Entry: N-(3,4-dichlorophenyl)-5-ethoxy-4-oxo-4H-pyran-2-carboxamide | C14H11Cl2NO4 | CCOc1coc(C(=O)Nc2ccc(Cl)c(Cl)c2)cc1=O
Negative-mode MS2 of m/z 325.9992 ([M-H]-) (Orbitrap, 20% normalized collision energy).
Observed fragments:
325.9989  1.00; 139.0394  0.36; 159.9717  0.09; 185.9511  0.08; 110.0004  0.04
